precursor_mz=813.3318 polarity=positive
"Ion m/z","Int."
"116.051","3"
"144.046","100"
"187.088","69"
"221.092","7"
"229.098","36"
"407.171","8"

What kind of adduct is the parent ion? [2M+H]+
Exact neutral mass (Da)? 406.1617
Elemental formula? C20H21F3N4O2
Deduced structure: Cc1nn(CC(F)(F)F)c(C)c1C1COCCN1C(=O)c1cccc2cc[nH]c12
Instrument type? Bruker timsTOF Pro 2
Collision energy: 60 eV
CCS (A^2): 267.3
